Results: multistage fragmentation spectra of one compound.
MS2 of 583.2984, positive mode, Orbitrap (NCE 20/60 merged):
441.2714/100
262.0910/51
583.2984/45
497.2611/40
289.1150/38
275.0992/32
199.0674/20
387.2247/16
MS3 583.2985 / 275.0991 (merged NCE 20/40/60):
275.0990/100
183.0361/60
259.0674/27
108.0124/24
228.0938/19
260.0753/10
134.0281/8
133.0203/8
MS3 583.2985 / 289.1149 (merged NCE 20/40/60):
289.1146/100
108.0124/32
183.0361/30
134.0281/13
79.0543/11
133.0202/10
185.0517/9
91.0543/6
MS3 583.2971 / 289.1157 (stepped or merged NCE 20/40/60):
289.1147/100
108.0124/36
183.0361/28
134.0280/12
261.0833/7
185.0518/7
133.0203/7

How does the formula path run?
C37H44O4P+, minus C18H28O4 gives C19H16P+
C37H44O4P+, minus C17H26O4 gives C20H18P+
C37H44O4P+, minus C17H26O4 gives C20H18P+
1. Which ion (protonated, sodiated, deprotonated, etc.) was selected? [M]+
2. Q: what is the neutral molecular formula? C37H44O4P+
3. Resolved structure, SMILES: COC1=C(OC)C(=O)C(CCCCCCCCCC[P+](c2ccccc2)(c2ccccc2)c2ccccc2)=C(C)C1=O
4. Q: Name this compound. mitoquinone
